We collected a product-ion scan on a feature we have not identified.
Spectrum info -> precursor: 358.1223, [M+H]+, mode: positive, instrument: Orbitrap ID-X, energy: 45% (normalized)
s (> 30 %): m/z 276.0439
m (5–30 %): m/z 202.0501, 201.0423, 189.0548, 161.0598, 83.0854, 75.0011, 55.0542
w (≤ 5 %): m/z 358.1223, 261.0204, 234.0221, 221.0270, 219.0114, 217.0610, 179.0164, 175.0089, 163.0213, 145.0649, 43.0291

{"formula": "C18H19N3O3S", "smiles": "COc1ccc2oc(=O)c(-c3nnc(NC4CCCCC4)s3)cc2c1"}
